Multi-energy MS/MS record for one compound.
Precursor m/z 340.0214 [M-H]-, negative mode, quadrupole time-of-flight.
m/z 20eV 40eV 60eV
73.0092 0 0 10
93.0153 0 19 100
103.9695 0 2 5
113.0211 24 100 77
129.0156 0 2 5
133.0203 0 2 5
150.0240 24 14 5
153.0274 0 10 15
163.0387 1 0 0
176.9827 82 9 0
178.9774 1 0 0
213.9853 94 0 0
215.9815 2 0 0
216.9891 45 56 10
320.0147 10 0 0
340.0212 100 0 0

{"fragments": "176.9827 C6H3F2O2S-, 113.0211 C6H3F2-", "formula": "C13H9F2N3O4S", "smiles": "Cc1occc1-c1nnc(NS(=O)(=O)c2cc(F)ccc2F)o1"}
